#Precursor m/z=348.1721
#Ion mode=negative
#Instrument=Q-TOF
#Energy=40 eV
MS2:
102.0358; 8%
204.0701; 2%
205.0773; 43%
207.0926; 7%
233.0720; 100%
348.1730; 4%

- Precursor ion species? [M-H]-
- Monoisotopic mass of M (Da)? 349.1790
- Which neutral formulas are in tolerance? C14H23N9S (-1.0 ppm), C21H23N3O2 (+1.0 ppm), C17H29ClFNO3 (-7.5 ppm); 39 CHNOPSFCl formulas within 10 ppm
- Formula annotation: C21H23N3O2
- Annotated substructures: alcohol; urea; benzene ring; indole; piperidine
- Proposed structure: CC1CCC(O)CN1C(=O)Nc1c(-c2ccccc2)[nH]c2ccccc12
